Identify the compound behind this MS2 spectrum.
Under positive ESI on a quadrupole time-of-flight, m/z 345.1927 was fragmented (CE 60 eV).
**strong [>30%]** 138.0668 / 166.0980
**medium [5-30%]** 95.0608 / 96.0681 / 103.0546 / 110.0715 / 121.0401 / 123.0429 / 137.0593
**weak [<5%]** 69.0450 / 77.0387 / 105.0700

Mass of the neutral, [M+H]+ basis: 345.1927 - 1.0073 = 344.1854 Da
Filtering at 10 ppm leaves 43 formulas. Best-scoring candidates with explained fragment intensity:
C11H24N10OS -0.3 ppm, 100%
C18H24N4O3 +1.7 ppm, 100%
C14H20N10O +9.5 ppm, 100%
On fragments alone C18H24N4O3 and C14H20N10O are a draw. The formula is C18H24N4O3 (+1.7 ppm, RDBE 9).
Proposed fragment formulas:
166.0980 C8H12N3O+, loss of C10H13NO2
138.0668 C6H8N3O+, loss of C12H17NO2
121.0401 C6H5N2O+, loss of C12H20N2O2
103.0546 C8H7+, loss of C10H18N4O3
95.0608 C5H7N2+, loss of C13H18N2O3
It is 3-(1-ethyl-3,5-dimethyl-1H-pyrazol-4-yl)-1-(8-methoxy-3,4-dihydro-2H-1-benzopyran-3-yl)urea, C18H24N4O3; SMILES string CCn1nc(C)c(NC(=O)NC2COc3c(cccc3OC)C2)c1C.
